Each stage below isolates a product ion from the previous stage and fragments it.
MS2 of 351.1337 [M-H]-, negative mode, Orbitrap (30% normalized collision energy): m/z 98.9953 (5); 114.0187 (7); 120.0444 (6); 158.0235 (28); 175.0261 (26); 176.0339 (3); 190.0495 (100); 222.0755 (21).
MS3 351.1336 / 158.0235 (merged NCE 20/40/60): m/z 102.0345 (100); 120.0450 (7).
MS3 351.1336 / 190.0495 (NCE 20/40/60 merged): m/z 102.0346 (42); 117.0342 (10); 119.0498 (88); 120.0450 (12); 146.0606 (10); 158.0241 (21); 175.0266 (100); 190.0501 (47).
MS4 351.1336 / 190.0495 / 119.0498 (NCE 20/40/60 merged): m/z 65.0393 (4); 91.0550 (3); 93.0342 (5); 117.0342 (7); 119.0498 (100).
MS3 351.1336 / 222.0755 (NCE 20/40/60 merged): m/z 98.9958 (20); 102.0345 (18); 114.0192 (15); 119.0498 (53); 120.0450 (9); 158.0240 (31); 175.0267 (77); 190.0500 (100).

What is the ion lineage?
C20H19N2O4-, minus C10H11NO gives C10H8NO3-, minus C2HNO2 gives C8H7O-
C20H19N2O4-, minus C9H7N gives C11H12NO4-
What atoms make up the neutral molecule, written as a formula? C20H20N2O4
Proposed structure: COC(=O)C(Cc1c[nH]c2ccccc12)NC(=O)c1ccccc1OC
